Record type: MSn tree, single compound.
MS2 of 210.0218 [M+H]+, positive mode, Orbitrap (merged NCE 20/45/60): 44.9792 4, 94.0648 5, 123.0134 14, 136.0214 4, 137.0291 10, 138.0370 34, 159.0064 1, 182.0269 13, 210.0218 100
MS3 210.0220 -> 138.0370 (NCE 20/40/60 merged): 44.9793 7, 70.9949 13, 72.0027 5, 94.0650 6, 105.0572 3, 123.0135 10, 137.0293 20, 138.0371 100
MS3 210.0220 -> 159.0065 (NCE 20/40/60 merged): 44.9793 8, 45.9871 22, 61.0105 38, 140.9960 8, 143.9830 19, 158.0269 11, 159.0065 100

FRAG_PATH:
C9H8NO3S+ -(C2O3)-> C7H8NS+
C9H8NO3S+ -(H5NS)-> C9H3O3+
1. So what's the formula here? C9H7NO3S
2. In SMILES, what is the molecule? Cc1sc(-c2ccco2)nc1C(=O)O
